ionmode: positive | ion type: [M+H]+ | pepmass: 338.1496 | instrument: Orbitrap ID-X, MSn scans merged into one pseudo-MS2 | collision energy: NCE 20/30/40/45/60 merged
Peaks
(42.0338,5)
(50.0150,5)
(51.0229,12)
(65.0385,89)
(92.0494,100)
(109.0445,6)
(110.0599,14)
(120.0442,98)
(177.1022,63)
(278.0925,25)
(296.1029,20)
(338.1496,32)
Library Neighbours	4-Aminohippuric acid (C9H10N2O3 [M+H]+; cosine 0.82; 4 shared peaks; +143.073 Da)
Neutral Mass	337.1426
Formula	C19H19N3O3
Smiles	Cc1ccc(C(=O)NCCCNc2cc(=O)oc3ccccc23)cn1
